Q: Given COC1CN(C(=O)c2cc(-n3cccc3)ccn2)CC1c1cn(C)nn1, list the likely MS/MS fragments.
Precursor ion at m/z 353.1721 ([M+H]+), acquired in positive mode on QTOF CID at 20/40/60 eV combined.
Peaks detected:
353.1728 100 C18H21N6O2+
294.1265 11
293.1402 9
275.1297 22
234.1030 7
222.1034 6 C14H12N3+
171.0560 6 C10H7N2O+
143.0608 86 C9H7N2+
142.0531 15 C9H6N2+
126.0918 7
122.0843 27 C7H10N2+
116.0500 32
107.0612 28 C6H7N2+
94.0658 11
89.0393 7
80.0501 6 C5H6N+
CCS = 185.2
